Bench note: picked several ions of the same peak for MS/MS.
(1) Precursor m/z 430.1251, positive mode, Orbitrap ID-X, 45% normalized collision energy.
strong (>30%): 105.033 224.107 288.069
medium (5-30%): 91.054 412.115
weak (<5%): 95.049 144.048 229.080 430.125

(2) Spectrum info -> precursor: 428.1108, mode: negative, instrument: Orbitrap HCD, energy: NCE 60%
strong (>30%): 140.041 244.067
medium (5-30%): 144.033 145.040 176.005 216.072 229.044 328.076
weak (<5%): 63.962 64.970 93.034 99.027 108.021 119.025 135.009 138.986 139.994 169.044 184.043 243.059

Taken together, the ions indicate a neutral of 429.1178 from 430.1251 as [M+H]+; 429.1181 from 428.1108 as [M-H]-.
formula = C21H23N3O3S2
fragments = from the [M+H]+ precursor, 412.115 C21H22N3O2S2+, 288.069 C15H14NO3S+, 144.048 C6H10NOS+, 105.033 C7H5O+, 91.054 C7H7+
smiles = CC(C)c1csc(NC(=O)c2ccc(S(=O)(=O)N(C)Cc3ccccc3)cc2)n1
